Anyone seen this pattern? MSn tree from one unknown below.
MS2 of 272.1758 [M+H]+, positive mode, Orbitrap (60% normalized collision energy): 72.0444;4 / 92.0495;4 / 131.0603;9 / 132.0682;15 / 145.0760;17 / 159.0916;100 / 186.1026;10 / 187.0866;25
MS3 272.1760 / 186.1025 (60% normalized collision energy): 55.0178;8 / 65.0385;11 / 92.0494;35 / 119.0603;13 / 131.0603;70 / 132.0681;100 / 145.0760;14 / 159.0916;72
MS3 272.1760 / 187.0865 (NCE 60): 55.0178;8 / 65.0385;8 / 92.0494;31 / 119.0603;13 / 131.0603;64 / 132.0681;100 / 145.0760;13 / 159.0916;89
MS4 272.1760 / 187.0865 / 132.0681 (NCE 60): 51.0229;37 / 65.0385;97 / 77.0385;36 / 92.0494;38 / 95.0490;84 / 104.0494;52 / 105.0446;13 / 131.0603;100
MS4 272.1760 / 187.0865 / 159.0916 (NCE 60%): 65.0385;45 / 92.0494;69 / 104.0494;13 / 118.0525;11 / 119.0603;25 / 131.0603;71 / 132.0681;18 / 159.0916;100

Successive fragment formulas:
C16H22N3O+, minus C5H10O gives C11H12N3+
C16H22N3O+, minus C5H11N gives C11H11N2O+, minus C3H3O gives C8H8N2+
C16H22N3O+, minus C5H11N gives C11H11N2O+, minus CO gives C10H11N2+
Question: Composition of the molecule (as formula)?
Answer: C16H21N3O
Question: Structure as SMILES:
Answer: c12ccccc1[nH]c(CCCC(=O)NC1CCCC1)n2
